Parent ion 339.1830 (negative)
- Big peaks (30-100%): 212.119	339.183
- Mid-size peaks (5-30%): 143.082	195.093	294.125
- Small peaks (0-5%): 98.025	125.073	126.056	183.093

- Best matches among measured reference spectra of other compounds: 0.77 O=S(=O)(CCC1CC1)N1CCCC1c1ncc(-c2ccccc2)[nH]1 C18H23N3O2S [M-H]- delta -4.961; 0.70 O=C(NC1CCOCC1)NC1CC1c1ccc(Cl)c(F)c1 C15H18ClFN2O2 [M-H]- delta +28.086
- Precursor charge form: [M-H]-
- Give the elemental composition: C19H24N4O2
- formula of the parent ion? C19H23N4O2-
- Assigned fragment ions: 294.125 C17H16N3O2-, 212.119 C13H14N3-, 195.093 C13H11N2-, 183.093 C12H11N2-, 143.082 C6H11N2O2-
- Compute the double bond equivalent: 10
- Which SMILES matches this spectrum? CCNC(=O)CCC(=O)N1CCCC1c1nc(-c2ccccc2)c[nH]1
- Which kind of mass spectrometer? Bruker timsTOF Pro 2
- CE: 20 eV
- Collision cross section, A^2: 184.3
